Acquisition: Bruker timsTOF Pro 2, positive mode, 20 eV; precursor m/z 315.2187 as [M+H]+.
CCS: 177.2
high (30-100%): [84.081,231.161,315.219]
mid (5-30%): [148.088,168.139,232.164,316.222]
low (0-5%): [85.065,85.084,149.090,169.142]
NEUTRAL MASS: 314.2107
PRECURSOR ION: C18H27N4O+
FRAGMENTS: 231.161 C13H19N4+, 168.139 C10H18NO+, 84.081 C5H10N+
FORMULA: C18H26N4O
RDBE: 8
SMILES: C1CN(C(=O)CC(C)C)CCC1Nc1nc(C)cc(C)c1C#N
